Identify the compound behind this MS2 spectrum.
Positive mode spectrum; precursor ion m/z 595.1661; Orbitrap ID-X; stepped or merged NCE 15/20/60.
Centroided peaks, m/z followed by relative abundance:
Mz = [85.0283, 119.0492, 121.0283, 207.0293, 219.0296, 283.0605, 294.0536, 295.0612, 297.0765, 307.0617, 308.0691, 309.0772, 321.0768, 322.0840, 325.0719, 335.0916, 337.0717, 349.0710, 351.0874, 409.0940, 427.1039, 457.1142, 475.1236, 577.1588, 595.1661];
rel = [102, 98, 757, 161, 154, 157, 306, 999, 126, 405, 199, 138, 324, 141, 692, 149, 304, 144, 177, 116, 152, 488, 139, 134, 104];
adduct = [M+H]+
precursor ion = C27H31O15+
formula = C27H30O15
rdbe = 13
groups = phenol, alcohol, benzene ring
smiles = O=c1cc(-c2ccc(O)cc2)oc2c(C3OC(CO)C(O)C(O)C3O)c(O)c(C3OC(CO)C(O)C(O)C3O)c(O)c12
name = Vicenin 2
reported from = Passiflora incarnata, Citrus reticulata, Citrus deliciosa and others
